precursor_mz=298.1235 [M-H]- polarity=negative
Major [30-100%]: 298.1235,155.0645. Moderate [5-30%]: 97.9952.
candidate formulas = C13H21N3O3S (+1.4 ppm), C11H20F3N3OS (+9.6 ppm), C10H25N3O3S2 (-9.9 ppm), C9H23ClN5O2P (+10.0 ppm); 32 CHNOPSFCl formulas within 10 ppm
formula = C13H21N3O3S
fragments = 155.0645 C7H11N2S-; 97.9952 C3H2N2S-
groups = methoxy; urea; thiazole
smiles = COC1COCC1NC(=O)Nc1ncc(C(C)(C)C)s1
instrument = Bruker timsTOF Pro 2
collision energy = 20 eV
ccs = 177.7
